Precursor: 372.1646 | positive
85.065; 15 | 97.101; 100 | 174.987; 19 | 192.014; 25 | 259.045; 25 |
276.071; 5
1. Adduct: [M+H]+
2. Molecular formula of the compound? C18H26FNO4S
3. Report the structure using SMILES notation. CC1(C)CCCC1NS(=O)(=O)c1ccc(OC2CCOCC2)c(F)c1
4. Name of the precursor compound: N-(2,2-dimethylcyclopentyl)-3-fluoro-4-(oxan-4-yloxy)benzene-1-sulfonamide
5. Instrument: Bruker timsTOF Pro 2
6. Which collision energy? 20 eV
7. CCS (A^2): 193.2
